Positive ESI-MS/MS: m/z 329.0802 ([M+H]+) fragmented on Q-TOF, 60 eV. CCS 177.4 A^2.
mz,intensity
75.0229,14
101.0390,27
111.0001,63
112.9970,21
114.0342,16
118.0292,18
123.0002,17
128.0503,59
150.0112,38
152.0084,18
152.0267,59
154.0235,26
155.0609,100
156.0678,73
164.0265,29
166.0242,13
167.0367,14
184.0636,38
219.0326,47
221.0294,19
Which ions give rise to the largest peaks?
219.0326 C11H8ClN2O+; 156.0678 C10H8N2+; 155.0609 C10H7N2+; 111.0001 C6H4Cl+; 75.0229 C6H3+
Neutral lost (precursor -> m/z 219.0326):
C5H6N2O
Best-fit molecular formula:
C16H13ClN4O2
Sum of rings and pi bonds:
12
Substructures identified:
amide; phenol; benzene ring; pyridine; pyrazole; aryl chloride
Translate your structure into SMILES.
c1(NC(=O)c2cnn(-c3ccccc3Cl)c2C)cccnc1O
